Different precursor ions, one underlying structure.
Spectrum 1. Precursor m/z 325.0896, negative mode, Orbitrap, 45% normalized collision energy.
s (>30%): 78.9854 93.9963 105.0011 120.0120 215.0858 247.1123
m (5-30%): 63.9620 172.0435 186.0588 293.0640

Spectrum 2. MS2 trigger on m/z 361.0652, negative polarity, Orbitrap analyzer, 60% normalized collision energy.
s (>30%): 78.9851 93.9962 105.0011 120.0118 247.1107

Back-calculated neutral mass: 326.0969 from 325.0896 as [M-H]-; 326.0958 from 361.0652 as [M+Cl]-.
FORMULA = C11H22N2O5S2
FRAGMENTS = from the [M+Cl]- precursor, 247.1107 C10H19N2O3S-, 120.0118 C3H6NO2S-, 105.0011 C3H5O2S-, 93.9962 CH4NO2S-, 78.9851 CH3O2S-
SMILES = O=S(C)(=O)N1CCC(CNS(=O)(=O)C2CC2)(OC)CC1
